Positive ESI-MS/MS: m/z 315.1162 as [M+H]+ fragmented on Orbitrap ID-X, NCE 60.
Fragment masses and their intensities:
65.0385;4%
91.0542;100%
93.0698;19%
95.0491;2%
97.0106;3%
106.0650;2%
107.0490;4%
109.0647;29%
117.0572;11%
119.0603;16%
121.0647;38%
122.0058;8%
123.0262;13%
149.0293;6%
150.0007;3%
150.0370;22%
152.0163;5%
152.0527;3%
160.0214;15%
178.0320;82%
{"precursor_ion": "C17H19N2O2S+", "formula": "C17H18N2O2S", "rdbe": "10", "groups": "amide; methoxy; benzene ring; thiophene", "name": "4-ETHYL-N-[(2-METHOXYPHENYL)METHYL]-4H-THIENO[3,2-B]PYRROLE-5-CARBOXAMIDE", "smiles": "CCn1c(C(=O)NCc2ccccc2OC)cc2sccc21"}
